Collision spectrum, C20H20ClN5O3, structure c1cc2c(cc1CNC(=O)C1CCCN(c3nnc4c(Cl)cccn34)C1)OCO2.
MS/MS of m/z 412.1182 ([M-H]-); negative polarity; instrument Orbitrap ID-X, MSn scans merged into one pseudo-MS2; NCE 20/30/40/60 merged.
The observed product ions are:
[41.998] 8 / [65.003] 4 / [91.019] 20 / [93.034] 5 / [98.061] 7 / [110.061] 7 / [118.030] 3 / [120.045] 8 / [121.030] 5 / [146.025] 2 / [148.040] 8 / [150.056] 4 / [167.012] 3 / [176.035] 2 / [202.087] 6 / [232.098] 100 / [412.117] 10
